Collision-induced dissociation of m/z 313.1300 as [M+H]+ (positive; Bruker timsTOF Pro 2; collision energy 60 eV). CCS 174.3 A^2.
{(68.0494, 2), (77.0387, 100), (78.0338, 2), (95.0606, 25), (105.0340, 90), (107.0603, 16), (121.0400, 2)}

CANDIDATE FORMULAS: C13H25FO3S2 (-0.6 ppm), C16H16N4O3 (+1.5 ppm), C13H17FN4O4 (-2.1 ppm), C16H16F4N2 (-7.2 ppm), C12H22ClFN2O4 (-8.0 ppm); 40 CHNOPSFCl formulas within 10 ppm
FORMULA: C16H16N4O3
FRAGMENTS: 105.0340 C7H5O+, 95.0606 C5H7N2+, 77.0387 C6H5+
DIAGNOSTIC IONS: 105.0340 = benzoyl, 77.0387 = phenyl
SMILES: O=C(CNC(=O)c1ccccc1)NCC(=O)Nc1cccnc1
